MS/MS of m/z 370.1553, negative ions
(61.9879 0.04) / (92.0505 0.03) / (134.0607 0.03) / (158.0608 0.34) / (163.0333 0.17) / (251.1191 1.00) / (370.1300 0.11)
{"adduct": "[M-H]-", "formula": "C23H21N3O2", "precursor_ion": "C23H20N3O2-", "fragments": "251.1191 C16H15N2O-, 158.0608 C10H8NO-", "rdbe": "15", "smiles": "N(C(=O)CC1(C)Nc2ccccc2C(=O)N1c1ccccc1)c1ccccc1", "instrument": "Orbitrap ID-X", "collision_energy": "NCE 20"}
